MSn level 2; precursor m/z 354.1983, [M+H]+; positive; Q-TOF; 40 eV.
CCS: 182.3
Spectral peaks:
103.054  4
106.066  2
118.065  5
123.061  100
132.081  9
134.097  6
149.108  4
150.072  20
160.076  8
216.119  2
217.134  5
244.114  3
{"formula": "C21H24FN3O", "smiles": "C1(=O)CC(CNCc2ccc(F)cc2C)C(c2cccnc2)N1C1CC1"}
